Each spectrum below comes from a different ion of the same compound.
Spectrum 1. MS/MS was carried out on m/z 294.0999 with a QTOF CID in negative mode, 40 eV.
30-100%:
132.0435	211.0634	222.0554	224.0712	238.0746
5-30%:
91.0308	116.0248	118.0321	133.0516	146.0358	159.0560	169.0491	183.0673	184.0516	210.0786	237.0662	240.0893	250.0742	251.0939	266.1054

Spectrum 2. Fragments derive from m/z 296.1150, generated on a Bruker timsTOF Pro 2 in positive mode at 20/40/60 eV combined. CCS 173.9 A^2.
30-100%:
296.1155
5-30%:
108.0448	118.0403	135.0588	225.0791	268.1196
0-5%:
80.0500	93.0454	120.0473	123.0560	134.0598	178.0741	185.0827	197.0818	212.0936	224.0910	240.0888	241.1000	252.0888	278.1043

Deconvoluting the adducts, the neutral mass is 295.1072 from 294.0999 as [M-H]-; 295.1077 from 296.1150 as [M+H]+.
formula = C15H13N5O2
fragments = from the [M-H]- precursor, 266.1054 C14H12N5O-, 251.0939 C14H11N4O-, 238.0746 C12H8N5O-, 133.0516 C6H5N4-, 91.0308 C5H3N2-
smiles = CC1Oc2ccc(Nc3ncnc4[nH]ccc34)cc2NC1=O
